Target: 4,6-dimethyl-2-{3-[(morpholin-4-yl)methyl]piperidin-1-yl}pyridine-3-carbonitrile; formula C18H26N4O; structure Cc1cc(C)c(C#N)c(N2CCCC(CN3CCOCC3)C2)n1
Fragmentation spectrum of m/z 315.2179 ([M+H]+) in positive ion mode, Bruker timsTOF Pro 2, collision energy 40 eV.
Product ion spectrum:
strong (>30%): 100.0761 [C5H10NO+] 174.1032 [C10H12N3+]
medium (5-30%): 160.0879 [C9H10N3+] 200.1190 [C12H14N3+] 228.1508 [C14H18N3+]
weak (<5%): 148.0882 [C8H10N3+] 186.1036 [C11H12N3+] 211.1242 [C14H15N2+]
CCS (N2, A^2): 175.9
